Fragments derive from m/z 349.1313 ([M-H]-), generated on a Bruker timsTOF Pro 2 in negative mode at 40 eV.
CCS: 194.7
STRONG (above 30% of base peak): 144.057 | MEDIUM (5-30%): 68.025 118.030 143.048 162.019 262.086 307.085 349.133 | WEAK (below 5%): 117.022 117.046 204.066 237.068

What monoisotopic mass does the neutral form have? 350.1379
Precursor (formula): C19H17N4O3-
Which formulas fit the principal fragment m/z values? 307.085 C16H11N4O3-; 162.019 C8H4NO3-; 144.057 C8H6N3-; 118.030 C7H4NO-; 68.025 C2H2N3-
Ion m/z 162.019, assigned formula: C8H4NO3-
Can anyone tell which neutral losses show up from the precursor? C3H6 (propene) to 307.085
From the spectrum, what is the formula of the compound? C19H18N4O3
What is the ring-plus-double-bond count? 13
Substructures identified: ester, amide, benzene ring
What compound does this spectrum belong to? propyl 4-[4-(1H-1,2,4-triazol-1-yl)benzamido]benzoate
Structure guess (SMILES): CCCOC(=O)c1ccc(NC(=O)c2ccc(-n3cncn3)cc2)cc1
